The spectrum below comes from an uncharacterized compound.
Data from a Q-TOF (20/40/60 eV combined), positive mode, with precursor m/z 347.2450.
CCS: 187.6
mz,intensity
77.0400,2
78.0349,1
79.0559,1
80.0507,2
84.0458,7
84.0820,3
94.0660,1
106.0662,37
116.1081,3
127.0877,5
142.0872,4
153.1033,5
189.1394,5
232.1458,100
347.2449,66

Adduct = [M+H]+
Formula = C19H30N4O2
Smiles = CC1CN(C(=O)NC2CCN(C(C)c3ccncc3)CC2)C(C)CO1
